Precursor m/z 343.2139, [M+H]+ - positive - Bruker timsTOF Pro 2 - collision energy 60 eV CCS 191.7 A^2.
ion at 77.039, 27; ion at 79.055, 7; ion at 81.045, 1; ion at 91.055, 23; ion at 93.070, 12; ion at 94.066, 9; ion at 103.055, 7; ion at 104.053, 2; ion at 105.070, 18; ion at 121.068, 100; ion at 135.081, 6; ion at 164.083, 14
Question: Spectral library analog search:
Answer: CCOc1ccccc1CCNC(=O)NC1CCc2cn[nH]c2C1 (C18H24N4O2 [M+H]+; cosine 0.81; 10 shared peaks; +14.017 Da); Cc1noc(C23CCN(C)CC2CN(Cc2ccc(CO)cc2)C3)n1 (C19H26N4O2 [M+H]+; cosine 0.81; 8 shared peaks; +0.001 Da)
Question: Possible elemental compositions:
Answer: C13H32Cl2N6 (+0.2 ppm), C10H28FN8O2P (+2.7 ppm), C19H26N4O2 (+3.1 ppm), C15H31FO7 (+3.6 ppm), C13H31ClN4O4 (+9.5 ppm); 32 CHNOPSFCl formulas within 10 ppm
Question: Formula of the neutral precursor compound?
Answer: C19H26N4O2
Question: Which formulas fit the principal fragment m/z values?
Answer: 164.083 C8H10N3O+; 105.070 C8H9+; 93.070 C7H9+; 91.055 C7H7+; 77.039 C6H5+
Question: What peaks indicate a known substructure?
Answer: 91.055 = benzyl/tropylium, 77.039 = phenyl
Question: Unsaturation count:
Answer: 9
Question: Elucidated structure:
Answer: CCCOc1cc(C)ccc1CNC(=O)NC1CCc2[nH]ncc2C1
